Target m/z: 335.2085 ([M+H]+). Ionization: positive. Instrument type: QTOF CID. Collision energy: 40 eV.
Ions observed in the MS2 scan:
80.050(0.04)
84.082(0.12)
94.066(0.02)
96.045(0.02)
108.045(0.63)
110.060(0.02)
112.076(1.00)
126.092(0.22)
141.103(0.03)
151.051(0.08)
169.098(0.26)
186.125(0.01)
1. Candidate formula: C17H26N4O3
2. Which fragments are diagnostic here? 84.082 = tetrahydropyridinium (piperidine type)
3. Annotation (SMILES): CNC(=O)C1CCN(C(=O)NCc2ccc(OC(C)C)nc2)CC1
